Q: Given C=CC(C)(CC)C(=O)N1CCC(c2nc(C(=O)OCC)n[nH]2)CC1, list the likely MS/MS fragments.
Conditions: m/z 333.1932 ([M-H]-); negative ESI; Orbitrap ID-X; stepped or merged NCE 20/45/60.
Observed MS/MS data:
41.0141	4
94.0406	2	C4H4N3-
166.0615	17	C7H8N3O2-
167.0694	2	C7H9N3O2-
221.1037	7	C10H13N4O2-
222.1117	2	C10H14N4O2-
333.1932	100	C17H25N4O3-
